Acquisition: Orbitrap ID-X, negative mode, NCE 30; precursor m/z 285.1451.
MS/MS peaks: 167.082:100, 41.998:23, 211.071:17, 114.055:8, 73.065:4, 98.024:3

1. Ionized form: [M-H]-
2. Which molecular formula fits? C13H22N2O5
3. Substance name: Boc-ala-pro-oh
4. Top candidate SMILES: CC(NC(=O)OC(C)(C)C)C(=O)N1CCCC1C(=O)O
